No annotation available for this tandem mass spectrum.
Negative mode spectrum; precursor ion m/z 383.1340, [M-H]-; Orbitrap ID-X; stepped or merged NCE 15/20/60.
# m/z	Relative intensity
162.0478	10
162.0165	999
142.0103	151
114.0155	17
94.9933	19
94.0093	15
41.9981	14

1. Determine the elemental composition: C17H19F3N4O3
2. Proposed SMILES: CC1Cc2c(C(=O)NCCOc3ncccc3C(F)(F)F)n[nH]c2C(C)O1
